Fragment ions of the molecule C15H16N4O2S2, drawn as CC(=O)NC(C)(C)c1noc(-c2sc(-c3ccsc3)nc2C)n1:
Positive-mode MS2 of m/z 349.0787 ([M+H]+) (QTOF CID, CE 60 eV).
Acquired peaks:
pico 69.975 intens. 57, pico 70.996 intens. 85, pico 98.007 intens. 59, pico 110.007 intens. 804, pico 126.968 intens. 999, pico 136.022 intens. 47, pico 138.968 intens. 87, pico 139.975 intens. 49, pico 163.034 intens. 73, pico 175.033 intens. 54, pico 179.994 intens. 346, pico 182.009 intens. 38, pico 207.006 intens. 746, pico 207.990 intens. 101, pico 250.011 intens. 45
Collision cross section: 187.3
